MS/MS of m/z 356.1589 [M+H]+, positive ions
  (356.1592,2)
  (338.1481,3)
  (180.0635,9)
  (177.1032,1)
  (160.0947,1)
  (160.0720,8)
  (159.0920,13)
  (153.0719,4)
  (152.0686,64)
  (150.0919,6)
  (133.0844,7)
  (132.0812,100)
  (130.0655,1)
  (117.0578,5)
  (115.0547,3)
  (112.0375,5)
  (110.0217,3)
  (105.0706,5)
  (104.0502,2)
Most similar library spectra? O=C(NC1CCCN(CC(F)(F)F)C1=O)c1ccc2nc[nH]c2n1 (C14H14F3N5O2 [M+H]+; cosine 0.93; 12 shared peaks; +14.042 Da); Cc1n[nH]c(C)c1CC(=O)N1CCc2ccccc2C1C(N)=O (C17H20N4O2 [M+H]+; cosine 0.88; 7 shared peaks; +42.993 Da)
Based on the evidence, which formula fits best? C17H20F3N3O2
Which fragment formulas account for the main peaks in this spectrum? 180.0635 C7H9F3NO+, 159.0920 C10H11N2+, 152.0686 C6H9F3N+, 132.0812 C9H10N+, 117.0578 C8H7N+, 112.0375 C3H5F3N+
Q: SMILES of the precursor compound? O=C(NC1CCCN(CC(F)(F)F)C1=O)c1ccc2c(n1)CCCC2
MS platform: Bruker timsTOF Pro 2
Collision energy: 40 eV
Collision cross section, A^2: 185.2
